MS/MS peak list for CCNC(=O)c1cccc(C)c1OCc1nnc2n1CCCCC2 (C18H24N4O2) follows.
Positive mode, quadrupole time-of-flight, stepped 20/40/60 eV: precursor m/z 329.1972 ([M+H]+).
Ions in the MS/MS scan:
- +++, 30-100%: 150.104 [C8H12N3+]
- ++, 5-30%: 96.057 [C4H6N3+] 96.082 284.141 [C16H18N3O2+] 329.198 [C18H25N4O2+]
- +, 0-5%: 122.072 [C6H8N3+] 136.088 [C7H10N3+] 258.161 [C15H20N3O+]
